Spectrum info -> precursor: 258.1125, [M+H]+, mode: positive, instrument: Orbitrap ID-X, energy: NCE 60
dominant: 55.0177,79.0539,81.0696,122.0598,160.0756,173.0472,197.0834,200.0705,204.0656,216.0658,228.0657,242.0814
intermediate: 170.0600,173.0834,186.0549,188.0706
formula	C15H15NO3
smiles	COc1ccc2[nH]c(=O)c3c(c2c1)OC(C)(C)C=C3
name	Haplamine
